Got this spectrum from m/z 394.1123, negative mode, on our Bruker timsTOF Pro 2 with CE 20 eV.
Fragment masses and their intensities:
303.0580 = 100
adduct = [M-H]-
candidate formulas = C14H20ClF6N3O (-0.8 ppm), C22H21NO4S (+1.1 ppm), C25H18ClN3 (+1.6 ppm), C20H20F3NO2S (+7.3 ppm), C11H19ClFN9O4 (-9.3 ppm); 144 CHNOPSFCl formulas within 10 ppm
formula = C22H21NO4S
fragments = 303.0580 C15H13NO4S-
smiles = c1cc(C2CN(C(=O)c3cc(OCc4ccccc4)ccc3O)CCO2)cs1
